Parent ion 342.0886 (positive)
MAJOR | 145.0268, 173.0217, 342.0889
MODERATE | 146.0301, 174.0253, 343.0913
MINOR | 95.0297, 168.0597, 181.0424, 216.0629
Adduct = [M+H]+
Neutral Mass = 341.0810
Candidate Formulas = C15H14F3N3OS (+1.0 ppm), C13H11N9OS (+1.7 ppm), C13H19F3NO2PS (-3.8 ppm), C15H17F2N3S2 (-5.5 ppm), C12H18F2NO6P (-7.8 ppm); 90 CHNOPSFCl formulas within 10 ppm
Formula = C15H14F3N3OS
Groups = amide; benzene ring; piperazine; thiazole; trifluoromethyl
Smiles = O=C(c1ccc(C(F)(F)F)cc1)N1CCN(c2nccs2)CC1
Instrument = Bruker timsTOF Pro 2
Collision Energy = stepped 20/40/60 eV
Ccs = 179.2
